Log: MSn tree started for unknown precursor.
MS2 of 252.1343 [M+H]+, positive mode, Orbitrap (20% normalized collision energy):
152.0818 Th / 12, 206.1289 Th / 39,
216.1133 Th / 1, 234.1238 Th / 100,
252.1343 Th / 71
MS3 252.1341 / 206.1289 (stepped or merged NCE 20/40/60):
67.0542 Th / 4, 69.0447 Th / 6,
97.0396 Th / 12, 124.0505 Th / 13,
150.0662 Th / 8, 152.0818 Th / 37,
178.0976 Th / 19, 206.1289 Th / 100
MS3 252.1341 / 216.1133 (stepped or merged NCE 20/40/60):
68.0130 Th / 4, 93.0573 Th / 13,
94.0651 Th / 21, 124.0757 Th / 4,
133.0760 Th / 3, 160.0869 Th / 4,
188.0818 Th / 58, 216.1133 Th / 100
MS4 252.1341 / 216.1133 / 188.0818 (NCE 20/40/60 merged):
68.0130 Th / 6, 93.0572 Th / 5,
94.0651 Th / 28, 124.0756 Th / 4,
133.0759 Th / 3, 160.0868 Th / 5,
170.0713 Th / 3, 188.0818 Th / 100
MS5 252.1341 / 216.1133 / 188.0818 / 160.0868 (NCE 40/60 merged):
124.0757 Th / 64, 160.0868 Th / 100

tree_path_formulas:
C12H18N3O3+, minus CH2O2 gives C11H16N3O+
C12H18N3O3+, minus H4O2 gives C12H14N3O+, minus C2H4 gives C10H10N3O+, minus CO gives C9H10N3+
Q: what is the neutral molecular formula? C12H17N3O3. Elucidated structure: C(C)n1ccnc(N2CCC(C(=O)O)CC2)c1=O.
